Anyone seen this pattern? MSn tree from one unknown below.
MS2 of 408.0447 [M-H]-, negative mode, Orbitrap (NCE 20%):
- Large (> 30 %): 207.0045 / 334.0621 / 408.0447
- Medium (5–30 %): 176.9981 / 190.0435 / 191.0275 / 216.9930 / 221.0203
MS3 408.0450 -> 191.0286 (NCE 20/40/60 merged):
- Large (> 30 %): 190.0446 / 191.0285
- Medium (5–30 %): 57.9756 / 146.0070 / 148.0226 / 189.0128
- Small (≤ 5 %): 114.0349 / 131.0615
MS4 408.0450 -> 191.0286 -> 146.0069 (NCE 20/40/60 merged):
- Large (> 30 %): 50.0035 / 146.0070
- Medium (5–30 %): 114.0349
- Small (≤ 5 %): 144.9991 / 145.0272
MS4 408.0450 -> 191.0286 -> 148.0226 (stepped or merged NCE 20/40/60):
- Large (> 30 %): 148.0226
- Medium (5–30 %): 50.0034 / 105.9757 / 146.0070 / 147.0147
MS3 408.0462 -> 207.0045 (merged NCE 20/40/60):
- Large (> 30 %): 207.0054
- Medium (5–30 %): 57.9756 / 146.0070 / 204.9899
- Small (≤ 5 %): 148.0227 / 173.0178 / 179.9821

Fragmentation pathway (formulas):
C18H13F3N3OS2- -(C9H6F3NO)-> C9H7N2S2-
Formula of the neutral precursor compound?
C18H14F3N3OS2
Write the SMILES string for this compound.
O=C(CSc1ncnc2sc3c(c12)CCC3)Nc1cccc(C(F)(F)F)c1
